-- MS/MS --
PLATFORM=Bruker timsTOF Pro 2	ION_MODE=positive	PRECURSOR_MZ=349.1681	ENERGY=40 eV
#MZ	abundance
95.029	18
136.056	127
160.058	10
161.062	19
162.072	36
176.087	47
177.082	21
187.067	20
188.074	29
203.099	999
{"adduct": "[M+H]+", "candidate_formulas": "C14H28ClF3N2S (-1.6 ppm), C17H21FN4O3 (+3.0 ppm), C14H25FN4O3S (-6.7 ppm); 57 CHNOPSFCl formulas within 10 ppm", "formula": "C17H21FN4O3", "groups": "amide; carbamate; benzene ring; pyrazole; aryl fluoride", "smiles": "Fc1ccc(-n2ncc(C(C)NC(=O)CNC(=O)OCC)c2C)cc1"}
